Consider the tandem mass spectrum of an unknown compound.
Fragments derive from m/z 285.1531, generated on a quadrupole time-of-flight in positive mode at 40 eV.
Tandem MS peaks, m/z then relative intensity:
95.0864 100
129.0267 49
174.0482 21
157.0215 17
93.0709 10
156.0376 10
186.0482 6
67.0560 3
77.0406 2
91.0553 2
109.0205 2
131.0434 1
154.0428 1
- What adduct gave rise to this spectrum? [M+H]+
- Precursor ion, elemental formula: C13H19F2N4O+
- Molecular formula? C13H18F2N4O
- Total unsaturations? 6
- functional_groups: amide, primary amine, pyrimidine
- Tentative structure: NC1(CNC(=O)c2cc(C(F)F)ncn2)CCCCC1
- Name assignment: N-[(1-aminocyclohexyl)methyl]-6-(difluoromethyl)pyrimidine-4-carboxamide
